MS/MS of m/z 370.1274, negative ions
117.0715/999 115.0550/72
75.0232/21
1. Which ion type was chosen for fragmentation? [M-H]-
2. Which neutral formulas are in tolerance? C18H20F3NO4 (+0.6 ppm), C12H24F2N5O2PS (-2.6 ppm), C12H25N3O8S (-4.2 ppm), C19H21F4NS (+4.3 ppm); 88 CHNOPSFCl formulas within 10 ppm
3. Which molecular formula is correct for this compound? C18H20F3NO4
4. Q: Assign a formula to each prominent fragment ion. 117.0715 C9H9-; 115.0550 C9H7-
5. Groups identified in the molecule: carboxylic acid, amide, benzene ring, pyrrolidine, trifluoromethyl
6. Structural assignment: O=C(O)C1CN(C(=O)C2(C(F)(F)F)CCOCC2)CC1c1ccccc1
7. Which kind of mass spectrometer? Bruker timsTOF Pro 2
8. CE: 60 eV
9. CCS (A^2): 181.0
